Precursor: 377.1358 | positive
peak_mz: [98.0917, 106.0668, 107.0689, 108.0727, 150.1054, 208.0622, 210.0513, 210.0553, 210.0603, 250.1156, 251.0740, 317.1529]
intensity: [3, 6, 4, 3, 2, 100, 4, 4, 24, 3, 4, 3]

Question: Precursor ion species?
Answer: [M+Na]+
Question: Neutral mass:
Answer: 354.1459
Question: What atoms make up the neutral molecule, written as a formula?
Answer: C16H23ClN4O3
Question: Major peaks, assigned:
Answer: 208.0622 C8H12ClN3Na+, 106.0668 C7H8N+
Question: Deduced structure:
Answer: CCN(CC)c1ncc(Cl)c(C(=O)NC2(C(=O)O)CCCCC2)n1
Question: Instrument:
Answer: Bruker timsTOF Pro 2
Question: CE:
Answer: 40 eV
Question: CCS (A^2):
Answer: 190.0
